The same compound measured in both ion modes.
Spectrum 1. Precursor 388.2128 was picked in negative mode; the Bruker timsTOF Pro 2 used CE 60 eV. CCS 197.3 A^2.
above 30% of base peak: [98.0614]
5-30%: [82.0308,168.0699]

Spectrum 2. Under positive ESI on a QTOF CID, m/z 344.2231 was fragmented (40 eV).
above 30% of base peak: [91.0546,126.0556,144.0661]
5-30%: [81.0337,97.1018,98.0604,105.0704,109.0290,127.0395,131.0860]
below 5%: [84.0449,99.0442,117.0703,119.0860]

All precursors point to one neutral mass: 343.2146 from 388.2128 as [M+HCOO]-, 343.2158 from 344.2231 as [M+H]+.
FORMULA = C21H29NO3
FRAGMENTS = from the [M+H]+ precursor, 144.0661 C6H10NO3+, 126.0556 C6H8NO2+, 109.0290 C6H5O2+, 98.0604 C5H8NO+, 91.0546 C7H7+
SMILES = O=C(CC1COC(=O)C1)NC(Cc1ccccc1)CC1CCCCC1
